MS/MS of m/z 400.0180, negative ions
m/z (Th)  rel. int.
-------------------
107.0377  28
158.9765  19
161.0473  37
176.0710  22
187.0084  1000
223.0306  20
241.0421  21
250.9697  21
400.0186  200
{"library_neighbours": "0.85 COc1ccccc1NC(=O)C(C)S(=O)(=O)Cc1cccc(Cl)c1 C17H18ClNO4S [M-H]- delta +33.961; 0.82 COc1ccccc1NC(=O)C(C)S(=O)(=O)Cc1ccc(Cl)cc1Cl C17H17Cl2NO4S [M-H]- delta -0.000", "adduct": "[M-H]-", "candidate_formulas": "C8H12F5N5O4S2 (+0.5 ppm), C17H17Cl2NO4S (-0.6 ppm), C12H15F3N3O3PS2 (+2.0 ppm), C11H12FNO14 (+2.7 ppm), C17H11ClF3NO5 (-6.3 ppm); 220 CHNOPSFCl formulas within 10 ppm", "formula": "C17H17Cl2NO4S", "precursor_ion": "C17H16Cl2NO4S-", "smiles": "COc1ccccc1NC(=O)C(C)S(=O)(=O)Cc1ccc(Cl)c(Cl)c1", "instrument": "Bruker timsTOF Pro 2", "collision_energy": "20/40/60 eV combined", "ccs": "187.3"}
